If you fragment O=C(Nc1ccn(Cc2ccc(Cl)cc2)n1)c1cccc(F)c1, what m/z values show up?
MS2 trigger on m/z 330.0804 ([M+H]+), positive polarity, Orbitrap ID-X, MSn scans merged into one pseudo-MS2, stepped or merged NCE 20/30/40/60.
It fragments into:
strong (>30%): 125.0152 [C7H6Cl+]
medium (5-30%): 63.0229 72.9839 89.0385 [C7H5+] 90.0463 98.9996 330.0805 [C17H14ClFN3O+]
weak (<5%): 65.0385 74.9995
